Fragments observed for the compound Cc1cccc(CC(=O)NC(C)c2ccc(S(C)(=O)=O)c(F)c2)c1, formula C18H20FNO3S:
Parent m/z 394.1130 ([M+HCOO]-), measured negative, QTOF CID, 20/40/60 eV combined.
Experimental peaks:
# above 30% of base peak
348.1080, 242.0271, 173.0084
# 5-30%
242.0335, 105.0716
# below 5%
227.0072, 158.0649, 153.0018, 131.0495
